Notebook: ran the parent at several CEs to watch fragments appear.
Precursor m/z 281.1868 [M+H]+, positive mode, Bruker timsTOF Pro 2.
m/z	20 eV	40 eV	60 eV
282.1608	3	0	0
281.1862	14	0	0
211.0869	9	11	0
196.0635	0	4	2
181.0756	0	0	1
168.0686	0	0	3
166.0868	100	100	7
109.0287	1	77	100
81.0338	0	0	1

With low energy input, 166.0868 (C9H12NO2+) is the prominent product ion; with high energy input, 109.0287 (C6H5O2+) is.
Question: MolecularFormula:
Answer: C15H24N2O3
Question: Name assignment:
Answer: N-{2-[(2R,6S)-2,6-dimethylmorpholin-4-yl]ethyl}-N,2-dimethylfuran-3-carboxamide
Question: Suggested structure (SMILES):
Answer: Cc1occc1C(=O)N(C)CCN1CC(C)OC(C)C1
